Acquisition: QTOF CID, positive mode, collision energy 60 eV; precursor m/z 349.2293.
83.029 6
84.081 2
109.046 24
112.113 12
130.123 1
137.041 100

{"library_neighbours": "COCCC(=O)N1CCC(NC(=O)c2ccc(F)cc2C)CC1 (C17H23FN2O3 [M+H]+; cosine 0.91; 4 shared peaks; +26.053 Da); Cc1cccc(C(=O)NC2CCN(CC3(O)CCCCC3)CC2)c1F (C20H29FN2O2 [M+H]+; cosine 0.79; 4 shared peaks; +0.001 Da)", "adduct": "[M+H]+", "candidate_formulas": "C17H30F2N2O3 (-1.2 ppm), C20H29FN2O2 (+2.1 ppm), C15H29F5N2O (+5.8 ppm), C15H32N4O3S (+7.2 ppm); 23 CHNOPSFCl formulas within 10 ppm", "formula": "C20H29FN2O2", "fragments": "137.041 C8H6FO+, 112.113 C7H14N+, 109.046 C7H6F+", "diagnostic_ions": "109.046 = fluorobenzyl; 84.081 = tetrahydropyridinium (piperidine type)", "rdbe": "7", "smiles": "Cc1ccc(C(=O)N2CCC(OCCN3CCCCC3)CC2)c(F)c1"}
